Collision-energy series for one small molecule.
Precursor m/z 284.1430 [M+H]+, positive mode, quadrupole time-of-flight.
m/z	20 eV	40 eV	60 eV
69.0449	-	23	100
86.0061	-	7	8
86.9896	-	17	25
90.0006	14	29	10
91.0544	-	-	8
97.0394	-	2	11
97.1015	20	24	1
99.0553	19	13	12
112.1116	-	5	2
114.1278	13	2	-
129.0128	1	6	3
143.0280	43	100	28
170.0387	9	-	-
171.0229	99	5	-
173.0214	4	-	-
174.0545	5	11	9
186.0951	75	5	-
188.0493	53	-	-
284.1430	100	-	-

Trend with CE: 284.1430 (C13H22N3O2S+) dominant early, 69.0449 (C3H5N2+) dominant late.
1. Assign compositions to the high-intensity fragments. 188.0493 C6H10N3O2S+, 186.0951 C9H16NOS+, 171.0229 C6H7N2O2S+, 143.0280 C5H7N2OS+, 114.1278 C7H16N+, 99.0553 C4H7N2O+, 97.1015 C7H13+, 97.0394 C4H5N2O+
2. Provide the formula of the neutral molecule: C13H21N3O2S
3. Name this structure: 2-{[(3-methyl-1,2,4-oxadiazol-5-yl)methyl]sulfanyl}-N-(4-methylcyclohexyl)acetamide
4. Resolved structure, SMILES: Cc1noc(CSCC(=O)NC2CCC(C)CC2)n1
